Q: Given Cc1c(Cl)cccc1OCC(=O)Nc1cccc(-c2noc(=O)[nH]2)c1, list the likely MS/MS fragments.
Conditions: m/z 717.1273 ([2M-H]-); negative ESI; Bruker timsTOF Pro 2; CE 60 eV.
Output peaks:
- ++ (5–30 %): 141.011,172.051,216.041,256.065,300.055
- +++ (> 30 %): 358.061
